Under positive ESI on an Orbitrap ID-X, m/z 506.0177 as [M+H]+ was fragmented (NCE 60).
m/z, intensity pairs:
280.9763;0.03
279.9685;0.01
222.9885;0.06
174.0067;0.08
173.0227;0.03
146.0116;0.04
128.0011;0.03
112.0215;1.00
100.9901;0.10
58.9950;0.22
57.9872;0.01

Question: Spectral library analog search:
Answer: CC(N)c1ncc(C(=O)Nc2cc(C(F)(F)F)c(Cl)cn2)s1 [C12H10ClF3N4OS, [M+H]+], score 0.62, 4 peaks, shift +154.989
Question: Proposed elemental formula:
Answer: C17H12Cl2F3N7O2S
Question: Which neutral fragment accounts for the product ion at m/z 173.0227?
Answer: C12H7ClF3N3OS
Question: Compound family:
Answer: Diazines / Pyrimidines and pyrimidine derivatives
Question: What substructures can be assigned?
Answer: amide; pyridine; thiazole; pyrimidine; trifluoromethyl; aryl chloride
Question: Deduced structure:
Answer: CC(NC(=O)c1ncnc(N)c1Cl)c1ncc(C(=O)Nc2cc(C(F)(F)F)c(Cl)cn2)s1
